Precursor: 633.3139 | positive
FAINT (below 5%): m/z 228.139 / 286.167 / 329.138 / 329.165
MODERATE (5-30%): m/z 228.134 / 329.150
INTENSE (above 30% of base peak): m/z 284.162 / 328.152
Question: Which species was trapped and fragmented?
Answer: [2M+Na]+
Question: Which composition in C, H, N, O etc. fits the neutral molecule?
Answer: C17H23NO4
Question: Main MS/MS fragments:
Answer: 328.152 C17H23NNaO4+; 284.162 C16H23NNaO2+; 228.134 C13H19NNaO+
Question: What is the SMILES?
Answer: CC(C(=O)O)C(=O)Nc1ccccc1OCC1CCCCC1
Question: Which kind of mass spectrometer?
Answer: Bruker timsTOF Pro 2
Question: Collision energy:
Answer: 40 eV
Question: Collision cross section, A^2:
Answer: 256.6
